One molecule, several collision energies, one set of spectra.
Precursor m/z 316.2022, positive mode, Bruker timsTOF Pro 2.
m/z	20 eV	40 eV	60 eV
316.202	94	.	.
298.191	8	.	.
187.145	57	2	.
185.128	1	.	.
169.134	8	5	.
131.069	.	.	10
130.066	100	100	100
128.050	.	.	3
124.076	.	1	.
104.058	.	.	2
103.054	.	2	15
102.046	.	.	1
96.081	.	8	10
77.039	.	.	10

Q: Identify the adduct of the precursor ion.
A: [M+H]+
Q: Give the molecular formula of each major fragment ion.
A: 187.145 C9H19N2O2+; 130.066 C9H8N+
Q: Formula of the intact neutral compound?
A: C18H25N3O2
Q: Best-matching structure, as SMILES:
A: CN(C)C(=O)CC1(O)CCCN(Cc2cccc3[nH]ccc23)C1
